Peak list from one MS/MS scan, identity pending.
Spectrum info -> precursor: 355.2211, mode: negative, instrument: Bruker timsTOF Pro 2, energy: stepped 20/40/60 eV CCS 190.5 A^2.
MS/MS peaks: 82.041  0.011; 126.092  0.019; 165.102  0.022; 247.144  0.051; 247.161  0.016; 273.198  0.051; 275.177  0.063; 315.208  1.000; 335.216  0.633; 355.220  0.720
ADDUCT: [M-H]-
NEUTRAL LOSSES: FH (hydrogen fluoride) to 335.216
FORMULA: C19H30F2N2O2
SMILES: CC(C(=O)N1CCC(C2(NC(=O)CC(C)(F)F)CC2)CC1)C1CCC1
NAME: N-{1-[1-(2-cyclobutylpropanoyl)piperidin-4-yl]cyclopropyl}-3,3-difluorobutanamide
